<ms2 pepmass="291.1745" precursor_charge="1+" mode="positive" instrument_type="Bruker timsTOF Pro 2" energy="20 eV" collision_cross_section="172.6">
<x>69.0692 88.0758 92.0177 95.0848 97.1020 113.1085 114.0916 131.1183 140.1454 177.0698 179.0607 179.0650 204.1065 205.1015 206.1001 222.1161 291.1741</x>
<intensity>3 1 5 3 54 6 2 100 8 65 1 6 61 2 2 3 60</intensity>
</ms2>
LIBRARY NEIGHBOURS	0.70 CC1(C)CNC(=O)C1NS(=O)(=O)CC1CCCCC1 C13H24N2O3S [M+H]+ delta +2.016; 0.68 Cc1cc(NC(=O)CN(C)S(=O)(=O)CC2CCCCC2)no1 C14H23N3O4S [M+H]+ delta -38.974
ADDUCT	[M+H]+
FORMULA	C13H26N2O3S
RDBE	2
NAME	2-(cyclohexylmethanesulfonamido)-N-propylpropanamide
SMILES	CCCNC(=O)C(C)NS(=O)(=O)CC1CCCCC1
